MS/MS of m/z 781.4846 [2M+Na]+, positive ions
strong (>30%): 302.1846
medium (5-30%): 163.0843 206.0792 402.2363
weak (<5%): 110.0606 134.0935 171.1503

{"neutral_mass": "379.2471", "formula": "C20H33N3O4", "smiles": "Cc1noc(C)c1CN(C)C(=O)C1(NC(=O)OC(C)(C)C)CCC(C)CC1", "instrument": "Bruker timsTOF Pro 2", "collision_energy": "60 eV", "ccs": "272.4"}
